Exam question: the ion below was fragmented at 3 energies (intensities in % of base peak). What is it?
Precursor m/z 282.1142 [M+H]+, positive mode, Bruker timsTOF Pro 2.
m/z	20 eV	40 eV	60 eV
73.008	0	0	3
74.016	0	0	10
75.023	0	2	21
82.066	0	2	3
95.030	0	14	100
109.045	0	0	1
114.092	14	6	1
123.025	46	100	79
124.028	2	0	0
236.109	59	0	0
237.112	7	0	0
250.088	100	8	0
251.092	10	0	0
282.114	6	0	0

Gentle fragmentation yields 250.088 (C13H13FNO3+) as the main ion, while stronger fragmentation makes 95.030 (C6H4F+) the main ion.
FRAGMENTS	250.088 C13H13FNO3+, 236.109 C13H15FNO2+, 123.025 C7H4FO+, 114.092 C6H12NO+, 95.030 C6H4F+, 75.023 C6H3+, 74.016 C6H2+
FORMULA	C14H16FNO4
SMILES	COCC1(C(=O)O)CCCN1C(=O)c1ccccc1F
